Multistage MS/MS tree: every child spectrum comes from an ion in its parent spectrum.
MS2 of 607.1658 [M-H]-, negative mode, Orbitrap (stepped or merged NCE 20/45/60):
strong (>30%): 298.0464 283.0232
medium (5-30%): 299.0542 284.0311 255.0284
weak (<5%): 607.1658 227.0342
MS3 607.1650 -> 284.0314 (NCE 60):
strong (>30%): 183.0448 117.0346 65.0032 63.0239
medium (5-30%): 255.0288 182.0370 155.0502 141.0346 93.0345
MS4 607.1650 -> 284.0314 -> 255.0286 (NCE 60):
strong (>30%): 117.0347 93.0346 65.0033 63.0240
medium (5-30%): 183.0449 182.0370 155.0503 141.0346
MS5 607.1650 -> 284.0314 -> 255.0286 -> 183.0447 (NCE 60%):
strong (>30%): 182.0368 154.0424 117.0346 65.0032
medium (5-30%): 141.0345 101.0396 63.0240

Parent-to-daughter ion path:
C28H31O15- -(C13H23O9)-> C15H8O6- -(CHO)-> C14H7O5-
Formula: C28H32O15
Class: Flavonoid glycosides
Np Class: Shikimates and Phenylpropanoids / Flavonoids / Flavonols
Smiles: COc1ccc(-c2oc3cc(OC4OC(C)C(O)C(O)C4O)cc(O)c3c(=O)c2OC2OC(CO)C(O)C(O)C2O)cc1
Reported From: Asplenium bulbiferum
